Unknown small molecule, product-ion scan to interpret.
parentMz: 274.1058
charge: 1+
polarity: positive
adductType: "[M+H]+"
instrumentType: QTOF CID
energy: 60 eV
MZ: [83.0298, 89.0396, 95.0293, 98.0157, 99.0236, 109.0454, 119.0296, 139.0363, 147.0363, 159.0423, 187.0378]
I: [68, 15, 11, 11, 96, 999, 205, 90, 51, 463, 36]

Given [M+H]+, one obtains M = 274.1058 - 1.0073 = 273.0985 Da.
Formula: C13H14F3NO2, +3.1 ppm, RDBE 6 (one of 29 candidates at 10 ppm).
The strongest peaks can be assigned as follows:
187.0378 C9H6F3O+, loss of C4H9NO
159.0423 C8H6F3+, loss of C5H9NO2
119.0296 C8H4F+, loss of C5H11F2NO2
We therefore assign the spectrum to Cc1ccc(C(=O)NC2CC(O)C2)cc1C(F)(F)F, a compound of formula C13H14F3NO2.
